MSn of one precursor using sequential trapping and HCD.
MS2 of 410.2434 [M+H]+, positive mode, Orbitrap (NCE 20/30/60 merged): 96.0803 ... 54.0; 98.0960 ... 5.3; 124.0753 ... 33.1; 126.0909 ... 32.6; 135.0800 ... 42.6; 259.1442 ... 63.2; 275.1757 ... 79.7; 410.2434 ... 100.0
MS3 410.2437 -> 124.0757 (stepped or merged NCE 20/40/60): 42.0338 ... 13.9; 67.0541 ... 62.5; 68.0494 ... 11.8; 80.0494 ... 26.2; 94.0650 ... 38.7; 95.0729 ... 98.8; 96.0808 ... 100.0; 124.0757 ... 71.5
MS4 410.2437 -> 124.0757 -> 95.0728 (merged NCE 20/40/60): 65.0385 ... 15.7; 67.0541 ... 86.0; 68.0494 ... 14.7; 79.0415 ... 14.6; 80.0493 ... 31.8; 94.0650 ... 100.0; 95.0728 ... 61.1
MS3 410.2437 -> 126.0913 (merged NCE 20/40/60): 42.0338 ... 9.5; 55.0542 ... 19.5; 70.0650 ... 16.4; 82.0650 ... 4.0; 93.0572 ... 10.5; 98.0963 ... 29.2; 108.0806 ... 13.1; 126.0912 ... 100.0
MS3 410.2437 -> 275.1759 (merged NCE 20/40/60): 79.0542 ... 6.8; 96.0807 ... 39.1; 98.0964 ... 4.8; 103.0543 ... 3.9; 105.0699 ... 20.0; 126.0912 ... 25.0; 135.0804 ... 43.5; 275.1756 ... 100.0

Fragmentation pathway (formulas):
C24H32N3O3+ -(C17H22N2O2)-> C7H10NO+ -(CHO)-> C6H9N+
C24H32N3O3+ -(C17H20N2O2)-> C7H12NO+
C24H32N3O3+ -(C8H9NO)-> C16H23N2O2+
Provide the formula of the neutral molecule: C24H31N3O3
Structure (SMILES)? COc1ccc(CCNC(=O)C2CCN(CC(=O)Nc3ccc(C)cc3)CC2)cc1
